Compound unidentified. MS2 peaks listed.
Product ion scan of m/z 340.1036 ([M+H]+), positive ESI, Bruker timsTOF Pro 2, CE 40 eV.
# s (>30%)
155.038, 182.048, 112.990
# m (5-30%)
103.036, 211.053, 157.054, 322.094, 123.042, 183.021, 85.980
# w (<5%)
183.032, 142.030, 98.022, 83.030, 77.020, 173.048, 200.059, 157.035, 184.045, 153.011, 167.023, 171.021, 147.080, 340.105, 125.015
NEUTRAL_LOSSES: H2O (water) to 322.094. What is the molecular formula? C13H17ClF3N3O2. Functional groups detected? amide, alcohol, pyrimidine, trifluoromethyl, aryl chloride. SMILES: n1c(C(C)C)ncc(Cl)c1C(=O)NC(CC)C(O)C(F)(F)F.
